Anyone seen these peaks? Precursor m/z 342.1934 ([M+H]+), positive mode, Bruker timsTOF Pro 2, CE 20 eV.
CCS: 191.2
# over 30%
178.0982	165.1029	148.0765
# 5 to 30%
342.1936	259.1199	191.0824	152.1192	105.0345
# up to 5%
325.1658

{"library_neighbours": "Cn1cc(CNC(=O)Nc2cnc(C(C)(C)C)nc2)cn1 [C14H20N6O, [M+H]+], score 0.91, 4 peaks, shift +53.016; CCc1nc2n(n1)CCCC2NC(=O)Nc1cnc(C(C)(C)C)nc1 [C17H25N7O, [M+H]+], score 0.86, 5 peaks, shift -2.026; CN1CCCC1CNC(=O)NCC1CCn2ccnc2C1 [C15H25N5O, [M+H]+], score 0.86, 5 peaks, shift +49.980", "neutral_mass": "341.1852", "candidate_formulas": "C15H24FN5O3 (-0.6 ppm), C18H23N5O2 (+2.8 ppm), C16H22F3N5 (+9.9 ppm); 32 CHNOPSFCl formulas within 10 ppm", "formula": "C18H23N5O2", "fragments": "191.0824 C10H11N2O2+, 178.0982 C9H12N3O+, 165.1029 C9H13N2O+, 152.1192 C8H14N3+, 148.0765 C9H10NO+, 105.0345 C7H5O+", "smiles": "CC(C)(C)c1ncc(NC(=O)NCCNC(=O)c2ccccc2)cn1", "name": "N-(2-{[(2-tert-butylpyrimidin-5-yl)carbamoyl]amino}ethyl)benzamide"}
